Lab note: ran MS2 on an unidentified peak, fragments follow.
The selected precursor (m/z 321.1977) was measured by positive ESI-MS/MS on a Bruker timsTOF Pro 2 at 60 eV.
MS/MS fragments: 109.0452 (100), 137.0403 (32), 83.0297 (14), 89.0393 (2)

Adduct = [M+H]+
Formula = C18H25FN2O2
Smiles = Cc1c(F)cccc1C(=O)N1CCC(C2CC(N)CCO2)CC1
Name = 2-[1-(3-fluoro-2-methylbenzoyl)piperidin-4-yl]oxan-4-amine
